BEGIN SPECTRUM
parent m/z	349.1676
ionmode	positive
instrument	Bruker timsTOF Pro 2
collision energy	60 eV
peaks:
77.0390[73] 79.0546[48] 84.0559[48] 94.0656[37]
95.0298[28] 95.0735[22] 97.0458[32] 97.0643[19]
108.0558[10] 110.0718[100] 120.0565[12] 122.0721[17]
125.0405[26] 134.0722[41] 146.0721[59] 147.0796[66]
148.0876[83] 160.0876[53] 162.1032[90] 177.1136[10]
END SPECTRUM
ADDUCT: [M+H]+
FORMULA: C17H21FN4O3
DIAGNOSTIC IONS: 77.0390 = phenyl
RDBE: 9
SMILES: C1C(c2nncn2C)CC(CNC(=O)COc2ccccc2F)C1O
